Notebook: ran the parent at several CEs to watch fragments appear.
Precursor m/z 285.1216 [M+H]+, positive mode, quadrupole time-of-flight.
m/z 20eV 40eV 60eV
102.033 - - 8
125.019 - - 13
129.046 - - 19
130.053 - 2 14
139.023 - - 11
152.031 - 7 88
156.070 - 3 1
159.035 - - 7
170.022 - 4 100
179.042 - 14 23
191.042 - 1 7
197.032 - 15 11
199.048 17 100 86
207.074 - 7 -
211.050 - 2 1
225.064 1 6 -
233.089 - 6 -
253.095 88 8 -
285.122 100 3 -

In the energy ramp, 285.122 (C14H16F3N2O+) starts as the base peak and 170.022 (C8H3F3N+) ends as it.
1. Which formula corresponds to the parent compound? C14H15F3N2O
2. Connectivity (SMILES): C(F)(F)(F)c1cc(N2CCC(OC)CC2)ccc1C#N
